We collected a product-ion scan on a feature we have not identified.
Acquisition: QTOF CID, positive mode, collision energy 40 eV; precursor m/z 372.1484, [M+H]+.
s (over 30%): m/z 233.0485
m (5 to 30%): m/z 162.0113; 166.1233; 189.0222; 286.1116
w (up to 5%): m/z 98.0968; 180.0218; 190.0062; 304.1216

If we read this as [M+H]+, the neutral should be 372.1484 - 1.0073 = 371.1411 Da.
Of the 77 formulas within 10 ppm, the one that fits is C20H22ClN3O2 (+2.9 ppm, RDBE 11).
Proposed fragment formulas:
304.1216 C16H19ClN3O+, loss of C4H4O
286.1116 C16H17ClN3+, loss of C4H6O2
233.0485 C12H10ClN2O+, loss of C8H13NO
190.0062 C10H5ClNO+, loss of C10H18N2O
189.0222 C10H6ClN2+, loss of C10H17NO2
166.1233 C10H16NO+, loss of C10H7ClN2O
162.0113 C9H5ClN+, loss of C11H18N2O2
98.0968 C6H12N+, loss of C14H11ClN2O2
Pretty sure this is c1cc(C(=O)N2CCN(C(=O)C3CC3)CC2(C)C)nc2cc(Cl)ccc12 - formula checks out as C20H22ClN3O2.
Isomeric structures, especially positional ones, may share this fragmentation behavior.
